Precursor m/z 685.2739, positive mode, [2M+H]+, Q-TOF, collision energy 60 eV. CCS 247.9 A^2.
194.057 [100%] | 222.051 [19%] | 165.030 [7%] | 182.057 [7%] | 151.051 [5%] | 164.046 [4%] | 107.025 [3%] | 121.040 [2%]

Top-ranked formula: C17H18N4O4. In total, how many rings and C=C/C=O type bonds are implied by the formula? 11. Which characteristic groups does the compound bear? amide; alcohol; nitrile; benzene ring; pyrimidine. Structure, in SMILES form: CCc1ccccc1NC(=O)Cn1c(=O)c(C#N)cn(CCO)c1=O.
